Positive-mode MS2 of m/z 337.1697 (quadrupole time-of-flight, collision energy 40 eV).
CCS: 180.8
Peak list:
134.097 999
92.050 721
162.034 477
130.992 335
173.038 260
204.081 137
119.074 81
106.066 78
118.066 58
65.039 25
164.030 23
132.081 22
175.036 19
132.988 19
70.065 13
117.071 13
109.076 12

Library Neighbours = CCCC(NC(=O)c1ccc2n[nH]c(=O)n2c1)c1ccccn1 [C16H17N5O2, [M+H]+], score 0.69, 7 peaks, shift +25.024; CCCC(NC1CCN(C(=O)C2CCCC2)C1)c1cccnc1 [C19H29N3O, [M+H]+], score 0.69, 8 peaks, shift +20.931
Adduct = [M+H]+
Formula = C16H24N4O2S
Smiles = CC(C)C(c1cccnc1)N(C)S(=O)(=O)c1cn(C(C)C)cn1
Name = N-methyl-N-[2-methyl-1-(pyridin-3-yl)propyl]-1-(propan-2-yl)-1H-imidazole-4-sulfonamide
